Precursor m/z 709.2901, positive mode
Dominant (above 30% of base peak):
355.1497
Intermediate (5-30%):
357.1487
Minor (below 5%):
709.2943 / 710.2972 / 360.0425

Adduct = [2M+H]+
Formula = C17H23FN2O3S
Precursor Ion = C34H47F2N4O6S2+
Instrument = Bruker timsTOF Pro 2
Collision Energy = 20 eV
Ccs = 255.4
